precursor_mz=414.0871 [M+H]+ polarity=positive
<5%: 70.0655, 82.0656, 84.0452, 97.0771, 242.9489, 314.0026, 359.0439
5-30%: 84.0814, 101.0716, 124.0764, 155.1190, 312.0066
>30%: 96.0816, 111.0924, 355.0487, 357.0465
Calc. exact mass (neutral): 413.0788. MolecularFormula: C15H19ClF3N3O3S. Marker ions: 84.0814 = tetrahydropyridinium (piperidine type). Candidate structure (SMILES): CNC(=O)CN1CCC(NS(=O)(=O)c2ccc(Cl)cc2C(F)(F)F)CC1. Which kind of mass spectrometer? Bruker timsTOF Pro 2. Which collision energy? 40 eV. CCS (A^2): 193.4.
